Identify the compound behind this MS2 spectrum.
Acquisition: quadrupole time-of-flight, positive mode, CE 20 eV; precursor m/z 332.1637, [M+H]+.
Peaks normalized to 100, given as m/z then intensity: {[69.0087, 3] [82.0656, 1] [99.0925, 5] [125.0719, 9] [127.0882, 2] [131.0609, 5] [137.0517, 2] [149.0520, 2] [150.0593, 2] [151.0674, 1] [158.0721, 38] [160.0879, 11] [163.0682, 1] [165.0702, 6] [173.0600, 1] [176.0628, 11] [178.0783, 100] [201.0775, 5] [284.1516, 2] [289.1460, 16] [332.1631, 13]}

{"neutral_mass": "331.1557", "precursor_ion": "C15H19FN7O+", "formula": "C15H18FN7O", "rdbe": "10", "groups": "aniline nitrogen, benzene ring, aryl fluoride", "name": "4-fluoro-3-(5-methyl-1H-1,2,3,4-tetrazol-1-yl)-N-{[3-(2-methylpropyl)-1,2,4-oxadiazol-5-yl]methyl}aniline", "smiles": "Cc1nnnn1-c1cc(NCc2nc(CC(C)C)no2)ccc1F"}
